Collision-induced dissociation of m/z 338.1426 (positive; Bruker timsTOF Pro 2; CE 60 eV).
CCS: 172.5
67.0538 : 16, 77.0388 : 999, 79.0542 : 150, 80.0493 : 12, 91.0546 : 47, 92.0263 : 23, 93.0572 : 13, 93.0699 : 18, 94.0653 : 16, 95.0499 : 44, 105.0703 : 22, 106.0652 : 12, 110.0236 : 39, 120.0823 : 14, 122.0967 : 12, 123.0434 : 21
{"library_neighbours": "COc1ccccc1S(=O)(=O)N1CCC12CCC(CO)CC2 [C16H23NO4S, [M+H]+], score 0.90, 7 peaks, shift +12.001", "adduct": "[M+H]+", "neutral_mass": "337.1348", "formula": "C17H23NO4S", "fragments": "95.0499 C6H7O+; 91.0546 C7H7+; 79.0542 C6H7+; 77.0388 C6H5+", "smiles": "COc1ccccc1S(=O)(=O)N1CC2(CCOCC2)C1C1CC1", "name": "1-cyclopropyl-2-(2-methoxybenzenesulfonyl)-7-oxa-2-azaspiro[3.5]nonane"}
